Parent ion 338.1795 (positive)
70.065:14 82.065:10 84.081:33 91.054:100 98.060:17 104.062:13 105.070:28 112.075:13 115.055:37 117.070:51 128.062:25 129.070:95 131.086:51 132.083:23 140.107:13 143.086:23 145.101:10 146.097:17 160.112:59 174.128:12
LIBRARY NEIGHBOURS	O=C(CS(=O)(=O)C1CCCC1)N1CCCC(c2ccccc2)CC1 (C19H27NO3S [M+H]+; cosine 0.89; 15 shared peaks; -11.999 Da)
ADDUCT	[M+H]+
FORMULA	C18H27NO3S
DIAGNOSTIC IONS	91.054 = benzyl/tropylium
SMILES	CC(C)S(=O)(=O)C(C)C(=O)N1CCCC(c2ccccc2)CC1
INSTRUMENT	Bruker timsTOF Pro 2
COLLISION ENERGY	60 eV
CCS	178.2
